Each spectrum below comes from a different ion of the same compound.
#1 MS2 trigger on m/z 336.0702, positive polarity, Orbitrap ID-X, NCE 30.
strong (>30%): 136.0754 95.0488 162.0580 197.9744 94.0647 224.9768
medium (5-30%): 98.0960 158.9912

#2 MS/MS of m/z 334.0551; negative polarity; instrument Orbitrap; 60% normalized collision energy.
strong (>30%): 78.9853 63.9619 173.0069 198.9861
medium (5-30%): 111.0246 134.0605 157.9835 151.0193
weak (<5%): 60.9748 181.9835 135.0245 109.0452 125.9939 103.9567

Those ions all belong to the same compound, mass 335.0629 from 336.0702 as [M+H]+, 335.0624 from 334.0551 as [M-H]-.
Which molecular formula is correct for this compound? C16H14FNO4S
Major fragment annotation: from the [M-H]- precursor, 134.0605 C8H8NO-; 78.9853 CH3O2S-; 63.9619 O2S-; 60.9748 CHOS-
Annotated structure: CC(=O)c1cccc(NC(=O)CS(=O)(=O)c2ccc(F)cc2)c1
